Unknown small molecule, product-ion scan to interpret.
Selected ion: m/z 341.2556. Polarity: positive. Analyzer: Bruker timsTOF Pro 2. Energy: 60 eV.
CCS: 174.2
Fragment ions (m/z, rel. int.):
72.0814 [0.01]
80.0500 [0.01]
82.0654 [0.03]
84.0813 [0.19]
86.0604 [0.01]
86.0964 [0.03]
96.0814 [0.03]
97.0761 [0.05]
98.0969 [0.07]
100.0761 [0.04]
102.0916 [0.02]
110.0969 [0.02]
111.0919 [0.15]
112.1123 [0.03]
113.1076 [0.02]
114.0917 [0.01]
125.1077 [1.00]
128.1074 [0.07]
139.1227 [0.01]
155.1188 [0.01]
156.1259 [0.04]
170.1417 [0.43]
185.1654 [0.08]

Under [M+H]+, neutral M equals 341.2556 - 1.0073 = 340.2483 Da.
Formula: C17H32N4O3, +2.6 ppm, RDBE 4 (one of 13 candidates at 10 ppm).
Working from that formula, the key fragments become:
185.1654 C10H21N2O+, loss of C7H12N2O2
170.1417 C9H18N2O+, loss of C8H15N2O2
128.1074 C7H14NO+, loss of C10H19N3O2
125.1077 C7H13N2+, loss of C10H20N2O3
111.0919 C6H11N2+, loss of C11H22N2O3
98.0969 C6H12N+, loss of C11H21N3O3
84.0813 C5H10N+, loss of C12H23N3O3
Matched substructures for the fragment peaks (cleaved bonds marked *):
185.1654 *C(C)N1CCN(CC(C)O)C(C)C1
125.1077 *C(C)N1CCN(*)C(C)C1
111.0919 *CN1CCN(*)CC1C
Match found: C17H32N4O3 / N1(C(C)=O)CCN(C(=O)C(C)N2CCN(CC(C)O)C(C)C2)CC1
